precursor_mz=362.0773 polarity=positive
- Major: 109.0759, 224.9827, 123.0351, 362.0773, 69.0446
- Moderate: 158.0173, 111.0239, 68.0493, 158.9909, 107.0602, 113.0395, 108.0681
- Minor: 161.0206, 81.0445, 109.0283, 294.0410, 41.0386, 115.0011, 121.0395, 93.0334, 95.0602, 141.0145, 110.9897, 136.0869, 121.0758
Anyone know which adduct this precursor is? [M+H]+. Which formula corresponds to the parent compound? C14H14F3N3O3S. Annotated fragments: 224.9827 C7H4F3O3S+, 109.0759 C6H9N2+, 107.0602 C6H7N2+, 69.0446 C3H5N2+, 68.0493 C4H6N+. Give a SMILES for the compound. c1nccn1CC1CN(S(=O)(=O)c2ccccc2OC(F)(F)F)C1. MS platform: Orbitrap ID-X. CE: NCE 45%.
